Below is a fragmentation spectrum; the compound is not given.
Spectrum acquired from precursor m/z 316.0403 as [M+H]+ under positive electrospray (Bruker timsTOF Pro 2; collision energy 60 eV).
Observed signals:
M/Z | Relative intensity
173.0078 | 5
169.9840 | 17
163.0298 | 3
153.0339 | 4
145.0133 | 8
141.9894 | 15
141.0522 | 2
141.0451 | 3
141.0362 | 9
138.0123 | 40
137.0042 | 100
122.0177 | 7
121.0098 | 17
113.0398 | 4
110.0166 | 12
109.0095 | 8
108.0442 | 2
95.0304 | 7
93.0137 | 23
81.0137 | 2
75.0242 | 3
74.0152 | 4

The [M+H]+ assignment implies a neutral mass of 316.0403 - 1.0073 = 315.0330 Da.
Mass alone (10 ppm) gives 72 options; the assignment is C11H10FN3O5S, error +1.6 ppm, RDBE 8.
Fragment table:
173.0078 C7H6FO2S+, loss of C4H5N3O3
137.0042 C7H2FO2+, loss of C4H9N3O3S
109.0095 C6H2FO+, loss of C5H9N3O4S
95.0304 C6H4F+, loss of C5H7N3O5S
93.0137 C6H2F+, loss of C5H9N3O5S
Pretty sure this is methyl 3-fluoro-4-[(5-methyl-1,2,4-oxadiazol-3-yl)sulfamoyl]benzoate, C11H10FN3O5S, SMILES COC(=O)c1ccc(S(=O)(=O)Nc2noc(C)n2)c(F)c1.
